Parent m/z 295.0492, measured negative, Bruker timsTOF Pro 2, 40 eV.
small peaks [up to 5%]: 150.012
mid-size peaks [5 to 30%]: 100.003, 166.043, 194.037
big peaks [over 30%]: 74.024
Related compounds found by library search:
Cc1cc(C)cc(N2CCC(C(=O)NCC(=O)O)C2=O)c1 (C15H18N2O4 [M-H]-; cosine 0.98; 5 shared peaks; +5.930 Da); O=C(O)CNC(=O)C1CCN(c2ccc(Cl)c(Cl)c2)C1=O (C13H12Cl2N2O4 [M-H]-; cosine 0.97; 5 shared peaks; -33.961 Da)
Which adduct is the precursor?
[M-H]-
Elemental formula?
C13H13ClN2O4
Which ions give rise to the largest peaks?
194.037 C10H9ClNO-; 166.043 C9H9ClN-; 100.003 C3H2NO3-; 74.024 C2H4NO2-
Which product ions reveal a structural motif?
74.024 = glycinate
SMILES:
O=C(O)CNC(=O)C1CCN(c2cccc(Cl)c2)C1=O
